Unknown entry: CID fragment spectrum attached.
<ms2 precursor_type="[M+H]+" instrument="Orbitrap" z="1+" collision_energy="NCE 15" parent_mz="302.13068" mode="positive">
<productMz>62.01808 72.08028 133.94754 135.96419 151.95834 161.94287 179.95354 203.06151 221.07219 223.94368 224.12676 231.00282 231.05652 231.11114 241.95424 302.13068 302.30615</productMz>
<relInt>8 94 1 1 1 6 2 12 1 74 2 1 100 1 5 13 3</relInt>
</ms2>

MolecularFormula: C16H16FN3O2. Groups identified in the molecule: amide, benzene ring, pyrrolidine, aryl fluoride. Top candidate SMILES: O=C(Cn1nc(-c2ccccc2F)ccc1=O)N1CCCC1.
